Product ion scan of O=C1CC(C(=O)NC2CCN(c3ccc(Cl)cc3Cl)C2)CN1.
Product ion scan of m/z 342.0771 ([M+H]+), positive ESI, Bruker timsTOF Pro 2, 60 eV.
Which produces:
214.0188 19
173.9872 28
171.9723 100
164.0274 28
151.0186 22
144.9606 36
CCS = 180.0
